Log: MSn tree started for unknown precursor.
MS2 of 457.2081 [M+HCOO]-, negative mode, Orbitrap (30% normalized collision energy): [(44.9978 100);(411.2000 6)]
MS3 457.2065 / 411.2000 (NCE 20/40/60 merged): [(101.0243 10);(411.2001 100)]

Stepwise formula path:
C22H33O10-, minus CH2O2 gives C21H31O8-
FORMULA: C21H32O8
NP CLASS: Terpenoids / Sesquiterpenoids / Germacrane sesquiterpenoids
SMILES: CC1=CCC(OC2OC(CO)C(O)C(O)C2O)C(C)=CC2OC(=O)C(C)C2CC1
NAME: sonchuside A
